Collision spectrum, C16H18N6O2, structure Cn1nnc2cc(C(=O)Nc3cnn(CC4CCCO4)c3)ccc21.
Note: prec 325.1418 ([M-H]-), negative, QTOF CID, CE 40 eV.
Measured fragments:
(108.0203,1.000)  (89.0270,0.712)  (212.0704,0.568)  (117.0219,0.532)  (104.0506,0.263)  (281.1049,0.173)  (185.0598,0.132)  (325.1426,0.122)  (225.0776,0.105)  (184.0519,0.069)  (297.1351,0.069)  (132.0566,0.059)
